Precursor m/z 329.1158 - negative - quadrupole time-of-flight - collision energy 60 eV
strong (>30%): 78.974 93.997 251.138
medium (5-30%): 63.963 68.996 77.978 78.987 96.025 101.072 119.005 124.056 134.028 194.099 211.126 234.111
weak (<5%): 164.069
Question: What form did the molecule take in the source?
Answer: [M-H]-
Question: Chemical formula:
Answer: C12H21F3N2O3S
Question: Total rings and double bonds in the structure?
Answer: 2
Question: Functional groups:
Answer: amide, sulfonamide, trifluoromethyl
Question: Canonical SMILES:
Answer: CC(C)(NS(C)(=O)=O)C(=O)NC1CCC(C(F)(F)F)CC1
